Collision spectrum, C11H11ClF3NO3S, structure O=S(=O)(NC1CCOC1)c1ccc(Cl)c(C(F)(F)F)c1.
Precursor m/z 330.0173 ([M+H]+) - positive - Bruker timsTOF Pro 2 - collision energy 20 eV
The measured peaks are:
mz:70.065; y:339; ann:C4H8N+
mz:71.049; y:999; ann:C4H7O+
mz:226.954; y:267; ann:C7H3ClF3OS+
mz:242.949; y:388; ann:C7H3ClF3O2S+
mz:263.021; y:677; ann:C10H8F3NO2S+
mz:301.986; y:792; ann:C9H8ClF3NO3S+
mz:330.017; y:173; ann:C11H12ClF3NO3S+
CCS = 164.0
